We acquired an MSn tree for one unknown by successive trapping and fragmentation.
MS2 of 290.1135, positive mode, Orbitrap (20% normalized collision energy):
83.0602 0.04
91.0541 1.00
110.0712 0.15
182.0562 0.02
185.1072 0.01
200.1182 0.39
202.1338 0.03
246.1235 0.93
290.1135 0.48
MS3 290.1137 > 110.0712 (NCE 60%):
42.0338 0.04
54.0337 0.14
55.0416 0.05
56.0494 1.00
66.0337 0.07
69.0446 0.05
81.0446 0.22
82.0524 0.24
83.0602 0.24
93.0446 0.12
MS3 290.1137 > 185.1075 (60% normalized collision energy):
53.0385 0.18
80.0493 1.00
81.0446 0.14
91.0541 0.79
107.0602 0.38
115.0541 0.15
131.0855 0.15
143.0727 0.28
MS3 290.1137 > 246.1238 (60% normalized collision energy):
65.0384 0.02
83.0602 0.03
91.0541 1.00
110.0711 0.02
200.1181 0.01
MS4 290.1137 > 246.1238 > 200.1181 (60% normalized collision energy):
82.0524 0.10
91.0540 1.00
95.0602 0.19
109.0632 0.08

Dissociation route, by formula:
C14H16N3O4+ -(C9H8O4)-> C5H8N3+
C14H16N3O4+ -(CO2)-> C13H16N3O2+ -(CH2O2)-> C12H14N3+
{"adduct": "[M+H]+", "formula": "C14H15N3O4", "class": "Organic acids and derivatives > Carboxylic acids and derivatives > Amino acids, peptides, and analogues", "smiles": "O=C(NC(Cc1cnc[nH]1)C(=O)O)OCc1ccccc1", "name": "Z-His-OH"}
